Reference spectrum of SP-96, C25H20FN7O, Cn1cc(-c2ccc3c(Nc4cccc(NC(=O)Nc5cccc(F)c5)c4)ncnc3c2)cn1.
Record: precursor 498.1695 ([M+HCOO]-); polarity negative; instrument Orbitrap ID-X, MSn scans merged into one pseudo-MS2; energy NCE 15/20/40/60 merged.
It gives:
224.0936 (35), 273.1022 (7), 299.1036 (3), 315.1349 (57), 341.1139 (9), 452.1624 (100)
